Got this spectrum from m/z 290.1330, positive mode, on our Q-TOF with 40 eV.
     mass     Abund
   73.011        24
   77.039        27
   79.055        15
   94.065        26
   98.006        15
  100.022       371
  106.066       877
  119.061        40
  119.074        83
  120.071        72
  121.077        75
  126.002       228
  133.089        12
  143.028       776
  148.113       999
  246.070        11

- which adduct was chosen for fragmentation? [M+H]+
- Mass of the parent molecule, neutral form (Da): 289.1249
- What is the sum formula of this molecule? C15H19N3OS
- What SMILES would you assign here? CCCNc1ccc(CNC(=O)c2scnc2C)cc1
